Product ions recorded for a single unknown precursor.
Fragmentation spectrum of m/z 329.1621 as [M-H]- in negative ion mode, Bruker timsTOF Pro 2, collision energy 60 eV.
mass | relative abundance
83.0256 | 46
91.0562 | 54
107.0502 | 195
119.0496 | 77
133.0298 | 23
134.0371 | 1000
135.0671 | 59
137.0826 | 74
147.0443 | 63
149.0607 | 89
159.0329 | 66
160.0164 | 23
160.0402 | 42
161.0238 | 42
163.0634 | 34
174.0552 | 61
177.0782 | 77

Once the [M-H]- adduct is accounted for, M = 329.1621 + 1.0073 = 330.1694 Da.
Considering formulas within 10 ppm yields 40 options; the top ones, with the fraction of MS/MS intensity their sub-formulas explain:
C17H22N4O3 +0.6 ppm, 100%
C10H22N10OS -1.5 ppm, 100%
C12H23ClN8O +3.2 ppm, 100%
Rather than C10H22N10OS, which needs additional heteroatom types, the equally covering C17H22N4O3 is selected (+0.6 ppm, RDBE 9).
Fragment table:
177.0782 C8H9N4O-, loss of C9H12O2
149.0607 C9H9O2-, loss of C8H12N4O
134.0371 C6H4N3O-, loss of C11H17NO2
119.0496 C8H7O-, loss of C9H14N4O2
107.0502 C7H7O-, loss of C10H14N4O2
Cleaved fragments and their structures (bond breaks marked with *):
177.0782 *CC(=O)Nc1nnc2n1CCCC2
149.0607 *Cc1ccc(OC)c(OC)c1
Candidate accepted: COc1ccc(CCC(=O)Nc2nnc3n2CCCC3)cc1OC, C17H22N4O3.
